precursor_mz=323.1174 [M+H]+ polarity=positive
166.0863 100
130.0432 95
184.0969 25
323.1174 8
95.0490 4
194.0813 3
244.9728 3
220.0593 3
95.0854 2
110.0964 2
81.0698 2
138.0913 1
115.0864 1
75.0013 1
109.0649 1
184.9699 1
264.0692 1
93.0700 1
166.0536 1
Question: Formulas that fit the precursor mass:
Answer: C15H24Cl2O3 (-0.4 ppm), C14H18N4O3S (+0.5 ppm), C9H21F3N4OS2 (-2.4 ppm), C9H13F3N8O2 (-3.8 ppm); 29 CHNOPSFCl formulas within 5 ppm
Question: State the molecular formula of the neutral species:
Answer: C14H18N4O3S
Question: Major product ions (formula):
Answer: 194.0813 C10H12NO3+, 166.0863 C9H12NO2+, 130.0432 C4H8N3S+, 95.0490 C6H7O+
Question: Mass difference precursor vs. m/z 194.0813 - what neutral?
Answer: C4H7N3S
Question: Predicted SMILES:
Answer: CCc1nnc(NC(=O)CN2C(=O)C3CCCCC3C2=O)s1
Question: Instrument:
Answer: Orbitrap ID-X
Question: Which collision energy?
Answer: NCE 30
